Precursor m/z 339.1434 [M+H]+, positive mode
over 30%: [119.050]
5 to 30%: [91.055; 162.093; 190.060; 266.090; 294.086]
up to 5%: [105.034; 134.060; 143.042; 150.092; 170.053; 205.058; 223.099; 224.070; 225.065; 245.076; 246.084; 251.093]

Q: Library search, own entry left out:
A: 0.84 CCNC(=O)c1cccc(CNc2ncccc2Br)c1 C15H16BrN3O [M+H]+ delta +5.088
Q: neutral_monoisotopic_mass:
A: 338.1354
Q: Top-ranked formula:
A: C16H17F3N4O
Q: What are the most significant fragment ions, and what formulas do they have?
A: 190.060 C7H7F3N3+, 119.050 C8H7O+, 91.055 C7H7+
Q: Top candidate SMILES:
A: CCNC(=O)c1cccc(CNc2nc(C)cc(C(F)(F)F)n2)c1
Q: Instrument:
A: Bruker timsTOF Pro 2
Q: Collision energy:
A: 40 eV
Q: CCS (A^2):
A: 175.6
